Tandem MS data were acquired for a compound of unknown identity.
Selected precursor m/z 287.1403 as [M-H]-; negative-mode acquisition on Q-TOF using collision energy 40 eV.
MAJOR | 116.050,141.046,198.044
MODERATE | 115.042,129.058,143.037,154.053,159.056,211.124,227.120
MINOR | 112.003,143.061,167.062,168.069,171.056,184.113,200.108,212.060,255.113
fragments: 227.120 C14H15N2O-; 211.124 C14H15N2-; 198.044 C11H6N2O2-; 154.053 C10H6N2-; 143.037 C9H5NO-; 141.046 C9H5N2-; 116.050 C8H6N-; 115.042 C8H5N-
formula: C16H20N2O3
smiles: COC(=O)C(CC(C)C)NC(=O)c1cc2ccccc2[nH]1
